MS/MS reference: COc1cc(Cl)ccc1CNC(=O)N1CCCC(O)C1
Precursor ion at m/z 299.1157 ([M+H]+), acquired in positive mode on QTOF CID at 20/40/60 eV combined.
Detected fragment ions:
84.0809 206 C5H10N+
89.0388 153 C7H5+
102.0918 78 C5H12NO+
125.0158 646 C7H6Cl+
128.0713 192 C6H10NO2+
155.0266 999 C8H8ClO+
